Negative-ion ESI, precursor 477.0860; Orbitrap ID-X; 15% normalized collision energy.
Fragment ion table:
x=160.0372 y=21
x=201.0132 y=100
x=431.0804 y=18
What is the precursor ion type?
[M+HCOO]-
Which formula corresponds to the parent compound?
C17H16F4N4O3S
Elemental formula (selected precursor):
C18H17F4N4O5S-
Degree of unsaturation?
10
Predicted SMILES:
CN1c2ccc(F)cc2N(CCNC(=O)Nc2ccccc2C(F)(F)F)S1(=O)=O
